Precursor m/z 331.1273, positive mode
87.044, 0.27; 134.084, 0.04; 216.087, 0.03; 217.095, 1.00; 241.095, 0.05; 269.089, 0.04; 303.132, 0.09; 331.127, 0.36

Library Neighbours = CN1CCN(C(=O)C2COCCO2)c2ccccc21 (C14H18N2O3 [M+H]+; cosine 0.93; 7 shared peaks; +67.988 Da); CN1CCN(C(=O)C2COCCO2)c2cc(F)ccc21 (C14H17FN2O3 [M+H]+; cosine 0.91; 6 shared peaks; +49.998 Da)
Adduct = [M+H]+
Candidate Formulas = C18H19FN2OS (-0.6 ppm), C11H23ClN2O7 (+2.0 ppm), C15H17F3N2O3 (+2.7 ppm); 66 CHNOPSFCl formulas within 10 ppm
Formula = C15H17F3N2O3
Neutral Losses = CO (carbon monoxide) to 303.132
Groups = amide; aniline nitrogen; benzene ring; trifluoromethyl
Smiles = O=C(C1COCCO1)N1CCN(CC(F)(F)F)c2ccccc21
Instrument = Bruker timsTOF Pro 2
Collision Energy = 20 eV
Ccs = 165.5
